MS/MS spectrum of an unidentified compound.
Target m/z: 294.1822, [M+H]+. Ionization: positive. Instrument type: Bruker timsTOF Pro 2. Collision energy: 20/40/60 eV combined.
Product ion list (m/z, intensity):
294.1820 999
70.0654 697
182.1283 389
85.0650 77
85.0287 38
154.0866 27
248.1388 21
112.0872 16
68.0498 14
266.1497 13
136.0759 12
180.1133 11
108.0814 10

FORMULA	C15H23N3O3
SMILES	CCOC1CC1C(=O)N1CCCC1c1noc(C(C)C)n1
